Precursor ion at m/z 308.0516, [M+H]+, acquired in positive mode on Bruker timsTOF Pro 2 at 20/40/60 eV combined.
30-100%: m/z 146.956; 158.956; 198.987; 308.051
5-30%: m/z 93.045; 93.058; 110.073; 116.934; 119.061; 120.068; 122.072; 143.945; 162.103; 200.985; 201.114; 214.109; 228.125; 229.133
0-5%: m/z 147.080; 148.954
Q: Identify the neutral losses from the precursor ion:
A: Br (a bromine radical) to 229.133
Q: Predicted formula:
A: C12H14BrN5
Q: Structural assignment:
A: Cc1cnc(NCC2(n3cc(Br)cn3)CC2)nc1
Q: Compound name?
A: N-{[1-(4-bromo-1H-pyrazol-1-yl)cyclopropyl]methyl}-5-methylpyrimidin-2-amine
